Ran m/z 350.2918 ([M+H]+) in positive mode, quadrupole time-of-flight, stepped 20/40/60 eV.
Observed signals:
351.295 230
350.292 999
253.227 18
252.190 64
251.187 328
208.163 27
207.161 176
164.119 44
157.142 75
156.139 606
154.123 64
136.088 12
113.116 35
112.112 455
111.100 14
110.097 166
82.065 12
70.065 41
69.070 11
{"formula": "C19H35N5O", "smiles": "Cc1nc(C)n(CC2CCCN(CC(O)CN3CCC(C)CC3)C2)n1"}
